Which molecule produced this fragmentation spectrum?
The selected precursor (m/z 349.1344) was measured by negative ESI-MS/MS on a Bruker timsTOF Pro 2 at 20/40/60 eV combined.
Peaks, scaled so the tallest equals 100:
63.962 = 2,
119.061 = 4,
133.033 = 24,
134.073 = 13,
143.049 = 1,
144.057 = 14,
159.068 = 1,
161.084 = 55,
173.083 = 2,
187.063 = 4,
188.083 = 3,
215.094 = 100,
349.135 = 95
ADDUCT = [M-H]-
FORMULA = C16H22N4O3S
SMILES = Cc1[nH]c2ncnc(NC(=O)CCS(=O)(=O)C3CCCC3)c2c1C
